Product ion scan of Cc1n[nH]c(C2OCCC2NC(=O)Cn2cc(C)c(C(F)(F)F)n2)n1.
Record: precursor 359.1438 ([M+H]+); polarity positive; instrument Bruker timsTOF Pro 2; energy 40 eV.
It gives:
124.0872:999[C6H10N3+] 151.0981:957[C7H11N4+] 163.0481:594[C6H6F3N2+] 171.0367:403[C7H5F2N2O+] 152.0822:326[C7H10N3O+] 139.0981:303[C6H11N4+] 143.0418:237[C6H5F2N2+] 163.0981:222[C8H11N4+] 134.0714:172[C7H8N3+] 110.0352:163[C4H4N3O+] 161.0823:154[C8H9N4+] 122.0717:146[C6H8N3+] 110.0715:143[C5H8N3+] 177.0774:123[C8H9N4O+] 173.0824:122[C9H9N4+] 191.0927:118[C9H11N4O+]
Ion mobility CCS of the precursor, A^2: 171.4
